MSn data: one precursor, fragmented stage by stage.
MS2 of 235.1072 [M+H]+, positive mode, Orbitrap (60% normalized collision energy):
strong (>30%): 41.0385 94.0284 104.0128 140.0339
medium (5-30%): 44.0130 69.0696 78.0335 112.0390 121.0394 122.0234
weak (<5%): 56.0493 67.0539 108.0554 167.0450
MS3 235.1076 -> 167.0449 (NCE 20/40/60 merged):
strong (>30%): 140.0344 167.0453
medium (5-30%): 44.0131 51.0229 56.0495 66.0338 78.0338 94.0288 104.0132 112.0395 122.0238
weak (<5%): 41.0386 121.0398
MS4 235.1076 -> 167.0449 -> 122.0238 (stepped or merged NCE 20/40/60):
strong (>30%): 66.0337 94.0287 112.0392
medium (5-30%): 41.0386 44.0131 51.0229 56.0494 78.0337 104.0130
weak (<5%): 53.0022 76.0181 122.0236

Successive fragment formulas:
C12H15N2O3+ -(C5H8)-> C7H7N2O3+ -(CH3NO)-> C6H4NO2+
Question: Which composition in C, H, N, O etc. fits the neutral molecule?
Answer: C12H14N2O3
Question: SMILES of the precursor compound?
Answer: CC1(NC(=O)c2cccc(C(=O)O)n2)CCC1
